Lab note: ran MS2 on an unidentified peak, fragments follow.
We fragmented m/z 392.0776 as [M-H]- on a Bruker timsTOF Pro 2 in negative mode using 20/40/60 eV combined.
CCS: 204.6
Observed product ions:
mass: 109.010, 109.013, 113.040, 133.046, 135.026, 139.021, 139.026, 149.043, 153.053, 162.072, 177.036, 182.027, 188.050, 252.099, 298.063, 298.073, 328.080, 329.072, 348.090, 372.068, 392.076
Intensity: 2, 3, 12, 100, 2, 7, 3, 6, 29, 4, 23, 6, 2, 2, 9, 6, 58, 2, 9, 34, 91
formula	C19H17F2NO4S
smiles	O=C(O)C1CN(C(=O)c2cc3c(s2)CCOC3)CC1c1ccc(F)cc1F
name	(3R,4S)-4-(2,4-difluorophenyl)-1-{4H,6H,7H-thieno[3,2-c]pyran-2-carbonyl}pyrrolidine-3-carboxylic acid
